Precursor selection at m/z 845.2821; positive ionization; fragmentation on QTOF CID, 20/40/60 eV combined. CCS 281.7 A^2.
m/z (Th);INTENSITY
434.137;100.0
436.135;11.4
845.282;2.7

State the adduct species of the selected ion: [2M+Na]+. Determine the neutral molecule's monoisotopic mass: 411.1462. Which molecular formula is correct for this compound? C21H22ClN5O2. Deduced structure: O=C(c1cc2ccc(Cl)cc2[nH]1)N1CCCC(n2ncc(N3CCC3)cc2=O)C1.
